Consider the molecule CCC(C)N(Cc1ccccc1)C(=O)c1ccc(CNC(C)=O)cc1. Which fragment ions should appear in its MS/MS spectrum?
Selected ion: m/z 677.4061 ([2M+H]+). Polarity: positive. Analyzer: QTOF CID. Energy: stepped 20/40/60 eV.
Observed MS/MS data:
LARGE (above 30% of base peak):
339.2068 [C21H27N2O2+]
MEDIUM (5-30%):
91.0544 [C7H7+]	176.0714 [C10H10NO2+]	283.1448 [C17H19N2O2+]
SMALL (below 5%):
224.1074 [C15H14NO+]
CCS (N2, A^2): 257.0
